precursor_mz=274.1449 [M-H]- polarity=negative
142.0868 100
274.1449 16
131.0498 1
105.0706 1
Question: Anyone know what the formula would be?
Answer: C16H21NO3
Question: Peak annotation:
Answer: 142.0868 C7H12NO2-
Question: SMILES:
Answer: Cc1ccccc1CC(=O)N1CCC(CC(=O)O)CC1
Question: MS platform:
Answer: Orbitrap ID-X
Question: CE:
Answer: NCE 20
